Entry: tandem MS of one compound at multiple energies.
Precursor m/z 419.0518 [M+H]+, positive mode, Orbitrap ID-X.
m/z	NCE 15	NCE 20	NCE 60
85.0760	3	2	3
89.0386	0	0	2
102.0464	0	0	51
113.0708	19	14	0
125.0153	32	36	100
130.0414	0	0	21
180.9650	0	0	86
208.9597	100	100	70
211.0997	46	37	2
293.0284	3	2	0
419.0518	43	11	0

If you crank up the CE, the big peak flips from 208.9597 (C9H6BrO+) to 125.0153 (C7H6Cl+).
1. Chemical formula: C20H20BrClN2O
2. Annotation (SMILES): O=C(C=Cc1ccc(Br)cc1)N1CCN(Cc2ccc(Cl)cc2)CC1
